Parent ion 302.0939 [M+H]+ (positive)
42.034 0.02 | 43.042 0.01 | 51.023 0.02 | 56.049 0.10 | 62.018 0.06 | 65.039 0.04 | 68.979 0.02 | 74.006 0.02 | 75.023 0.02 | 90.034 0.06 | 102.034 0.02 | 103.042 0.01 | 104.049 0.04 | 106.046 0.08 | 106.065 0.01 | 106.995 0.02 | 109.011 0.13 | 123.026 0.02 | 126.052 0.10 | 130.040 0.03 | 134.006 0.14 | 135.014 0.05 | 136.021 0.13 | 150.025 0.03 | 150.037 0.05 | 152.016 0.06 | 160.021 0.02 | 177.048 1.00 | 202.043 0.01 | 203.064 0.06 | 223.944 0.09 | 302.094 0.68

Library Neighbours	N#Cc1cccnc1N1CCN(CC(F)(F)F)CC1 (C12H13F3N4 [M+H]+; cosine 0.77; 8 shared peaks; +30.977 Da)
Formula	C13H14F3N3S
Fragments	203.064 C11H11N2S+, 177.048 C9H9N2S+, 136.021 C7H6NS+, 135.014 C7H5NS+, 134.006 C7H4NS+, 126.052 C4H7F3N+, 106.046 C4H6F2N+, 56.049 C3H6N+
Smiles	FC(F)(F)CN1CCN(c2nsc3ccccc23)CC1
Instrument	Orbitrap ID-X, MSn scans merged into one pseudo-MS2
Collision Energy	merged NCE 20/40/45/60
